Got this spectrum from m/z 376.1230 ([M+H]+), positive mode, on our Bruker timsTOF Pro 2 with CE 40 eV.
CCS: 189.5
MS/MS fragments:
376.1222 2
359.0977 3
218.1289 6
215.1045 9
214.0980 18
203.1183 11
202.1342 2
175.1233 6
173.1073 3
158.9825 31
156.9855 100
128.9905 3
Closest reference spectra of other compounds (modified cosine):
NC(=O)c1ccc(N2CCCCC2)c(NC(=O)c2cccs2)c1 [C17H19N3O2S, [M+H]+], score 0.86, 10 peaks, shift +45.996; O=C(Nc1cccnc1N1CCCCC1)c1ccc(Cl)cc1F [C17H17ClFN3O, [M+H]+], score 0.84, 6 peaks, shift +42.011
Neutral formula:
C19H19ClFN3O2
Canonical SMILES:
NC(=O)c1ccc(N2CCCCC2)c(NC(=O)c2ccc(Cl)cc2F)c1
